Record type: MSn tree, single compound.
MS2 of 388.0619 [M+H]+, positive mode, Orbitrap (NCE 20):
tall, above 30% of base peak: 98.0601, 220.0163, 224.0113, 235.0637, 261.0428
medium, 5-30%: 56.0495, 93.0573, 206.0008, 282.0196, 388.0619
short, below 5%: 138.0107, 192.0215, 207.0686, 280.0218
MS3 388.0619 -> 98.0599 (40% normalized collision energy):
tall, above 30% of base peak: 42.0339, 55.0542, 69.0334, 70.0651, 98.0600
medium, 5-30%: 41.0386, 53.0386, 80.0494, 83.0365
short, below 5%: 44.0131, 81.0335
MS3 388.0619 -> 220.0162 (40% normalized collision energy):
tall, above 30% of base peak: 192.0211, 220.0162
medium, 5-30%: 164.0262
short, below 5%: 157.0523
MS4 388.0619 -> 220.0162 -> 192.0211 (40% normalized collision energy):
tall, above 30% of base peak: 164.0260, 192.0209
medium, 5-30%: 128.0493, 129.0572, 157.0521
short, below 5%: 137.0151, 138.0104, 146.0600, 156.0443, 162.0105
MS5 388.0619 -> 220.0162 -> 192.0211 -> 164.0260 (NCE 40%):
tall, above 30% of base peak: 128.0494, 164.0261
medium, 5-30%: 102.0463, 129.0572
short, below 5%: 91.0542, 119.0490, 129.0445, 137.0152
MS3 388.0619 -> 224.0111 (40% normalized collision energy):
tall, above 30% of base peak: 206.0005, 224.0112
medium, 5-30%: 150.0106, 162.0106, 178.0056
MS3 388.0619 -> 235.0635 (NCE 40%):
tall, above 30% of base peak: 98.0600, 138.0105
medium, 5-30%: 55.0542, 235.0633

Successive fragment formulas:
C19H16Cl2N3O2+ -(C7H4ClNO)-> C12H12ClN2O+
What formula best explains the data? C19H15Cl2N3O2. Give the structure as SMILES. Cc1cc(C(=CNc2ccc(Cl)cc2)C(=O)Nc2ccc(Cl)cc2)on1. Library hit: CCMI.
